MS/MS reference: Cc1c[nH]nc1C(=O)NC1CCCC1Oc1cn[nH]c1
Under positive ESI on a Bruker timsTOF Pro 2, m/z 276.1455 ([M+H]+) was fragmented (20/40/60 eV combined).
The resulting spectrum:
84.081 (rel. int. 0.38) [C5H10N+]; 109.040 (rel. int. 1.00) [C5H5N2O+]; 126.067 (rel. int. 0.04) [C5H8N3O+]; 151.087 (rel. int. 0.03) [C8H11N2O+]; 175.087 (rel. int. 0.04) [C10H11N2O+]; 192.114 (rel. int. 0.33) [C10H14N3O+]; 276.146 (rel. int. 0.15) [C13H18N5O2+]
